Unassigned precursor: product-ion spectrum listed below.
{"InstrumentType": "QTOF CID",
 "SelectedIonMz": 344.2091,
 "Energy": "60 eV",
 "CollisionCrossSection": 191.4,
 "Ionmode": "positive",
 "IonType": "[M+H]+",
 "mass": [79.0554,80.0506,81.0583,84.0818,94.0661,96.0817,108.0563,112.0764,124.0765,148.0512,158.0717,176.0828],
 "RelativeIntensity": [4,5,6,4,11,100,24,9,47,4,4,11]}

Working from [M+H]+: M = 344.2091 - 1.0073 = 343.2018 Da.
Within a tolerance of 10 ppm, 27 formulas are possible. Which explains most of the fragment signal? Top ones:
C15H26FN5O3 -0.4 ppm, 98%
C16H30N3O3P -1.9 ppm, 97%
C17H30ClN3O2 -2.4 ppm, 97%
C9H27FN9O2P +2.6 ppm, 100%
C18H25N5O2 +2.9 ppm, 100%
Fragment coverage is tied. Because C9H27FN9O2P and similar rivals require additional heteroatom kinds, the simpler C18H25N5O2 is chosen (+2.9 ppm; RDBE 9).
How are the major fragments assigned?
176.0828 C9H10N3O+, loss of C9H16N2O
124.0765 C7H10NO+, loss of C11H16N4O
112.0764 C6H10NO+, loss of C12H16N4O
108.0563 C5H6N3+, loss of C13H20N2O2
96.0817 C6H10N+, loss of C12H16N4O2
94.0661 C6H8N+, loss of C12H18N4O2
81.0583 C5H7N+, loss of C13H19N4O2
Our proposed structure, CC(C)(C)c1cnc(CN2CCC(C(=O)Nc3ncccn3)CC2)o1, matches the formula C18H25N5O2.
